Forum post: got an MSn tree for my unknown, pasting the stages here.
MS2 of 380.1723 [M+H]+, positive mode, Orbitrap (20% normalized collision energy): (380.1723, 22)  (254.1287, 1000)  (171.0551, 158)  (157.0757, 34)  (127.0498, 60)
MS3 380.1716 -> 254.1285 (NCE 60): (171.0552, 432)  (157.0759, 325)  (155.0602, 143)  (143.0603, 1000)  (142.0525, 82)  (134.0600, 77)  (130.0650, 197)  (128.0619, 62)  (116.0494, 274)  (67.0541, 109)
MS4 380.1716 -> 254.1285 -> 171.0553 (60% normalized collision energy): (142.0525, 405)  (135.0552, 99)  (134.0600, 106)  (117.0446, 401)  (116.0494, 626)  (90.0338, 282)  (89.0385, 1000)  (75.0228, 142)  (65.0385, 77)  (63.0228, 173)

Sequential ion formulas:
C20H22N5O3+ -(C5H6N2O2)-> C15H16N3O+ -(C5H9N)-> C10H7N2O+
Molecular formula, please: C20H21N5O3. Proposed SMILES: COc1cnc(OC2CCN(C(=O)c3cccc(-n4cccn4)c3)CC2)nc1.
